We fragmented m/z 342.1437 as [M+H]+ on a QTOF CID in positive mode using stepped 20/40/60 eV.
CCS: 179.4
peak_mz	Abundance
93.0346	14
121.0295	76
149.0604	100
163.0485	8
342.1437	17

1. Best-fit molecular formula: C16H18F3N3O2
2. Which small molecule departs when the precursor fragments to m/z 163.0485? C10H13NO2
3. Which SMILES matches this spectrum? CCOc1ccc(C(=O)N(C)Cc2nccn2CC(F)(F)F)cc1
